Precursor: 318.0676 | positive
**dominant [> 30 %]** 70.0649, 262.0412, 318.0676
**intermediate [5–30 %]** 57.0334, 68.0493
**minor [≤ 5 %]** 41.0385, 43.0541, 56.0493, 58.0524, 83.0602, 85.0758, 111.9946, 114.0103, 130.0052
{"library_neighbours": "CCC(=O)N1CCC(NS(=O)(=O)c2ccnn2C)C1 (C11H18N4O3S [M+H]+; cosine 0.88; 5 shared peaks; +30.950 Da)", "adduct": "[M+H]+", "candidate_formulas": "C12H16ClN3O3S (+0.7 ppm), C11H16N3O4PS (+1.3 ppm), C11H8FN9S (-1.3 ppm); 36 CHNOPSFCl formulas within 5 ppm", "formula": "C12H16ClN3O3S", "diagnostic_ions": "70.0649 = pyrrolinium (proline/pyrrolidine immonium)", "rdbe": "6", "smiles": "CCC(=O)N1CCC(NS(=O)(=O)c2cncc(Cl)c2)C1", "instrument": "Orbitrap ID-X", "collision_energy": "stepped or merged NCE 15/20/30/60"}
